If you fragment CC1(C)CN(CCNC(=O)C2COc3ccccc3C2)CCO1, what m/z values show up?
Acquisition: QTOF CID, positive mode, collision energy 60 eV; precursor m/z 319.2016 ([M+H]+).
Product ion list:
77.039 5 C6H5+
79.055 5 C6H7+
98.060 100 C5H8NO+
103.054 3 C8H7+
105.070 28 C8H9+
107.050 25 C7H7O+
133.065 19 C9H9O+
160.076 6 C10H10NO+
CCS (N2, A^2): 173.3
